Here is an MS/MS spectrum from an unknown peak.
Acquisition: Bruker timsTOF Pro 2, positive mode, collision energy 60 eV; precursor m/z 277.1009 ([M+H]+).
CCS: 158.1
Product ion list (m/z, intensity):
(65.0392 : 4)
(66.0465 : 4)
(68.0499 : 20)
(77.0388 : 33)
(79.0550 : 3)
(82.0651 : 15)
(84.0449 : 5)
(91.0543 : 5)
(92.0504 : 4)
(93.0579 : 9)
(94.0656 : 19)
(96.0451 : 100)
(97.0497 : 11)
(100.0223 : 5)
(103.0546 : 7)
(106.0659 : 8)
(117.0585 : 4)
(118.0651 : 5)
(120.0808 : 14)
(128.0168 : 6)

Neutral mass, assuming [M+H]+: 277.1009 - 1.0073 = 276.0936 Da.
Elemental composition C14H16N2O2S (+1.4 ppm, RDBE 8), picked from 35 formulas within 10 ppm.
MS2 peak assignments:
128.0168 C5H6NOS+, loss of C9H11NO
120.0808 C8H10N+, loss of C6H7NO2S
106.0659 C7H8N+, loss of C7H9NO2S
100.0223 C4H6NS+, loss of C10H11NO2
96.0451 C5H6NO+, loss of C9H11NOS
94.0656 C6H8N+, loss of C8H9NO2S
93.0579 C6H7N+, loss of C8H10NO2S
77.0388 C6H5+, loss of C8H12N2O2S; phenyl
68.0499 C4H6N+, loss of C10H11NO2S
Fragment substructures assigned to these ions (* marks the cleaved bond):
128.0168 *SCc1cc(C)no1
96.0451 *Cc1cc(C)no1
94.0656 *Nc1ccccc1
93.0579 *Nc1ccccc1
The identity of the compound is Cc1cc(CSC(C)C(=O)Nc2ccccc2)on1, formula C14H16N2O2S.
